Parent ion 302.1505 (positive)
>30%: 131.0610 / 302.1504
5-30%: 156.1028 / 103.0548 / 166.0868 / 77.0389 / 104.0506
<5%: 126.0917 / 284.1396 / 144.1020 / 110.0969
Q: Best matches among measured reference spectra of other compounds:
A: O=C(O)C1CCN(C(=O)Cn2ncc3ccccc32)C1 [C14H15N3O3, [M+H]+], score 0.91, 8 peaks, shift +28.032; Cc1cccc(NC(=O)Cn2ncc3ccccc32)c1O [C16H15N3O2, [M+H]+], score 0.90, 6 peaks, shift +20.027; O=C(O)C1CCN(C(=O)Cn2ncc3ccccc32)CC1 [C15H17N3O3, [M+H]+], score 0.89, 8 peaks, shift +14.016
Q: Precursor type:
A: [M+H]+
Q: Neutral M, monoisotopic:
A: 301.1426
Q: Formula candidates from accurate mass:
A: C9H19N9OS (-0.3 ppm), C16H19N3O3 (+1.9 ppm), C13H23N3O3S (-9.3 ppm); 30 CHNOPSFCl formulas within 10 ppm
Q: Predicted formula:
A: C16H19N3O3
Q: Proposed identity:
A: rac-(2R,3R)-1-[2-(1H-indazol-1-yl)acetyl]-2-methylpiperidine-3-carboxylic acid
Q: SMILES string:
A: CC1C(C(=O)O)CCCN1C(=O)Cn1ncc2ccccc21
Q: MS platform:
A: Bruker timsTOF Pro 2
Q: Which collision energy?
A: 20/40/60 eV combined
Q: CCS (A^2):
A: 171.9
